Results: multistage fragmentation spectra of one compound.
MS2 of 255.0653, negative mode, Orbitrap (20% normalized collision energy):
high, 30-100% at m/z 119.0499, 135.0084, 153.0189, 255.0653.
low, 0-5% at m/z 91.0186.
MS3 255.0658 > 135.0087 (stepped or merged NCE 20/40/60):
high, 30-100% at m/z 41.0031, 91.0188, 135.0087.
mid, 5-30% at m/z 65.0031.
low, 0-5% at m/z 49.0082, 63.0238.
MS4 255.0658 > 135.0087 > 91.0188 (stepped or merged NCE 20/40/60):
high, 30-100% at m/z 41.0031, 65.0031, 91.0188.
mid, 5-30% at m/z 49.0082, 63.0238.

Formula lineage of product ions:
C15H11O4- -(C8H8O)-> C7H3O3- -(CO2)-> C6H3O-
ADDUCT: [M-H]-
FORMULA: C15H12O4
NP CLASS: Shikimates and Phenylpropanoids / Flavonoids / Flavanones
NAME: Liquiritigenin
SMILES: O=C1CC(c2ccc(O)cc2)Oc2cc(O)ccc21
